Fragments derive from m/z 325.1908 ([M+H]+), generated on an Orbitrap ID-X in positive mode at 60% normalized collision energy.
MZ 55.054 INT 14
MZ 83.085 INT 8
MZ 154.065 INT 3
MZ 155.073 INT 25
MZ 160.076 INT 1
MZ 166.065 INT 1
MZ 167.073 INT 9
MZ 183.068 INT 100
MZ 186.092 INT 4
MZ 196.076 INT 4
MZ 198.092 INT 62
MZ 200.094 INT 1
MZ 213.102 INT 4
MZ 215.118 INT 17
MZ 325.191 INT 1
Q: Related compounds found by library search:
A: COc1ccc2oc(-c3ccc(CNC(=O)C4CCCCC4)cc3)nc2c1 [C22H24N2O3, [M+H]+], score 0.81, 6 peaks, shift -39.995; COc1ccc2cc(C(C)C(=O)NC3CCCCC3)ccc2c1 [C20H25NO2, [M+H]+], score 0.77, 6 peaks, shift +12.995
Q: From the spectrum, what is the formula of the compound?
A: C20H24N2O2
Q: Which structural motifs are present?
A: amide, methoxy, benzene ring, pyridine
Q: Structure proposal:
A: COc1ccc(-c2ncccc2CNC(=O)CC2CCCC2)cc1
Q: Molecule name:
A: 2-CYCLOPENTYL-N-{[2-(4-METHOXYPHENYL)PYRIDIN-3-YL]METHYL}ACETAMIDE
